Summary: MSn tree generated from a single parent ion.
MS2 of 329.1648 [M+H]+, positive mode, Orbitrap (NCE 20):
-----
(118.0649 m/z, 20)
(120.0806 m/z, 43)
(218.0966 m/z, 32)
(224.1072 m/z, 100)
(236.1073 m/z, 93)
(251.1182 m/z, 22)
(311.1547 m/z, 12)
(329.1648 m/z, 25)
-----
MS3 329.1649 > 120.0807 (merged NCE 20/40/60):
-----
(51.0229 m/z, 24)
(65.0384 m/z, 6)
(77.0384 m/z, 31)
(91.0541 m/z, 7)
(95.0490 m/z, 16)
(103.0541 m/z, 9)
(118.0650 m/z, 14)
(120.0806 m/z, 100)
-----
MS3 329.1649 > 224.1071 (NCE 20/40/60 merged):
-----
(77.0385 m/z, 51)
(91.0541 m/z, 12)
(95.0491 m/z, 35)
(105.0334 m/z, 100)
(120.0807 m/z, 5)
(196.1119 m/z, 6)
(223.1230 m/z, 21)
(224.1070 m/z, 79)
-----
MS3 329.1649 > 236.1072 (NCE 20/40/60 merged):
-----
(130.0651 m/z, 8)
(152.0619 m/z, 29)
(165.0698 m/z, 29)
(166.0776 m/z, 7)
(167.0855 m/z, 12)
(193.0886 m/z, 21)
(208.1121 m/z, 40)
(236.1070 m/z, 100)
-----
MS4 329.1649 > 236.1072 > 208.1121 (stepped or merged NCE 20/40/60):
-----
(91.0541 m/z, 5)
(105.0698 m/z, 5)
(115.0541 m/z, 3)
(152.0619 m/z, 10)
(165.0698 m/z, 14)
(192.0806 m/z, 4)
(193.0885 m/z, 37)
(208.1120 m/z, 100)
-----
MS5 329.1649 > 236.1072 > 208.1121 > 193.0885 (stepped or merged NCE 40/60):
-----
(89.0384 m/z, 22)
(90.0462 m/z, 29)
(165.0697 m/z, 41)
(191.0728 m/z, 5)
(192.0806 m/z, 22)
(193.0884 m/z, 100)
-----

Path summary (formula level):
C22H21N2O+ -(C14H11NO)-> C8H10N+
C22H21N2O+ -(C7H7N)-> C15H14NO+
C22H21N2O+ -(C6H7N)-> C16H14NO+ -(CO)-> C15H14N+ -(CH3)-> C14H11N+
Formula: C22H20N2O
Smiles: O=C(c1ccccc1)C1N(c2ccccc2)CCN1c1ccccc1
